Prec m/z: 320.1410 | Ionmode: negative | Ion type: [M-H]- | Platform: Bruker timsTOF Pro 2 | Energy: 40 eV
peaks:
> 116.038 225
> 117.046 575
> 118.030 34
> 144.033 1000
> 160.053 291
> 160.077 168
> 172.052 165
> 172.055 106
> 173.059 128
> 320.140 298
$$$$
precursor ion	C19H18N3O2-
fragments	160.077 C10H10NO-; 160.053 C8H6N3O-; 144.033 C8H4N2O-; 117.046 C7H5N2-; 116.038 C7H4N2-
formula	C19H19N3O2
groups	amide, methoxy, benzene ring, pyridine, pyrrolidine
smiles	COc1ccc(C2CCCN2C(=O)c2c[nH]c3ncccc23)cc1
